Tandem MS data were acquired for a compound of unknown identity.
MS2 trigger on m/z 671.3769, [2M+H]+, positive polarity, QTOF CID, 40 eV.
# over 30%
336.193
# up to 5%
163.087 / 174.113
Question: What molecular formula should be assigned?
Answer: C17H25N3O4
Question: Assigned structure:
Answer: COC(=O)C(O)C1CCN(C(=O)c2n[nH]c3c2CCCCC3)CC1
